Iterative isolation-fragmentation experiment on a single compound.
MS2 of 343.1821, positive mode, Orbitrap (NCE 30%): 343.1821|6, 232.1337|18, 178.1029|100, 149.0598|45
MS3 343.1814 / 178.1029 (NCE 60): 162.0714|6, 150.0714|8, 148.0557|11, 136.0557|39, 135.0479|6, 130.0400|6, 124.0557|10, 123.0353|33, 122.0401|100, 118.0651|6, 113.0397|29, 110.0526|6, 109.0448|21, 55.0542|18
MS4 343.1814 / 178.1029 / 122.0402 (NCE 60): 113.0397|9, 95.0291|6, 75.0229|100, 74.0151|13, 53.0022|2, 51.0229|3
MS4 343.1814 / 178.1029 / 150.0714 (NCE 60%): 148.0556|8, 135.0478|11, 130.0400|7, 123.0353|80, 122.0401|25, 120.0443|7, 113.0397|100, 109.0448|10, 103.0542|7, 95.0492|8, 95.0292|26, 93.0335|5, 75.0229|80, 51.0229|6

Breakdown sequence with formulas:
C20H24FN2O2+, minus C9H11NO2 gives C11H13FN+, minus C4H8 gives C7H5FN+
C20H24FN2O2+, minus C9H11NO2 gives C11H13FN+, minus C2H4 gives C9H9FN+
{"adduct": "[M+H]+", "formula": "C20H23FN2O2", "smiles": "COCc1ccc(C(=O)NC2CCCN(c3ccccc3F)C2)cc1"}
